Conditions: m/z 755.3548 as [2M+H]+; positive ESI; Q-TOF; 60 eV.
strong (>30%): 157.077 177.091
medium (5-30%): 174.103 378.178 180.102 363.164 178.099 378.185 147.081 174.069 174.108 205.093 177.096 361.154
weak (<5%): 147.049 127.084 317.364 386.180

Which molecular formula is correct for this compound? C22H23N3O3
Proposed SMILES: COc1ccc(OC)c(C2CC2C(=O)NCc2ncc(-c3ccccc3)[nH]2)c1
